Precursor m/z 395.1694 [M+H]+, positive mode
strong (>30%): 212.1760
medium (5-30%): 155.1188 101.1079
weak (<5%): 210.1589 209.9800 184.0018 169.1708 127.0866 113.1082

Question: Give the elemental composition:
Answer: C17H26N6OS2
Question: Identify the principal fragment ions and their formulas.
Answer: 212.1760 C11H22N3O+, 155.1188 C8H15N2O+, 101.1079 C5H13N2+
Question: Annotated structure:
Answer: CC(C)C(CNC(=O)Nc1nnc(-c2ccsc2)s1)N1CCN(C)CC1
Question: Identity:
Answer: 1-[3-methyl-2-(4-methylpiperazin-1-yl)butyl]-3-[5-(thiophen-3-yl)-1,3,4-thiadiazol-2-yl]urea
Question: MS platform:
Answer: Bruker timsTOF Pro 2
Question: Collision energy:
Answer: 40 eV
Question: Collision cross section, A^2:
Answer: 195.9
